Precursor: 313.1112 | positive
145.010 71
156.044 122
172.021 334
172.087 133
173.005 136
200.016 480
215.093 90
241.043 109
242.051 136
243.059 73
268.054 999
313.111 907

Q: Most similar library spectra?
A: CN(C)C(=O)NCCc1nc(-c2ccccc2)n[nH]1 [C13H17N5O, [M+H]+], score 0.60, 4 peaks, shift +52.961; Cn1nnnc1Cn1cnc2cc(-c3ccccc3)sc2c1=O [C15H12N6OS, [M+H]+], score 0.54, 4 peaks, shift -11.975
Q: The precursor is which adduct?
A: [M+H]+
Q: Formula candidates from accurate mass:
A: C16H16N4OS (-1.8 ppm), C10H15F3N4O4 (-2.0 ppm), C15H20O5S (+2.5 ppm), C17H22Cl2O (-2.7 ppm), C13H22F2O2S2 (+3.2 ppm); 23 CHNOPSFCl formulas within 5 ppm
Q: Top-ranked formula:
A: C16H16N4OS
Q: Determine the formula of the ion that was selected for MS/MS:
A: C16H17N4OS+
Q: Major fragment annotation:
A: 268.054 C14H10N3OS+, 243.059 C13H11N2OS+, 242.051 C13H10N2OS+, 241.043 C13H9N2OS+
Q: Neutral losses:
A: C2H7N (dimethylamine or ethylamine) to 268.054
Q: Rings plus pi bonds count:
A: 11
Q: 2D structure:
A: Cc1nc2sc(-c3ccccc3)cc2c(=O)n1N=CN(C)C
Q: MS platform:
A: Orbitrap ID-X
Q: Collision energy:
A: merged NCE 20/30/45/60
